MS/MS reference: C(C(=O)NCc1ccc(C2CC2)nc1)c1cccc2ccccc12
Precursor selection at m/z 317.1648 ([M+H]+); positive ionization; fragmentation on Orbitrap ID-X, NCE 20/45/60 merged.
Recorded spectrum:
over 30% | 317.165 [C21H21N2O+]	132.080 [C9H10N+]
5 to 30% | 141.070 [C11H9+]	133.088 [C9H11N+]	149.107 [C9H13N2+]	131.073 [C9H9N+]	117.057 [C8H7N+]
up to 5% | 175.086 [C10H11N2O+]	147.091 [C9H11N2+]	105.069
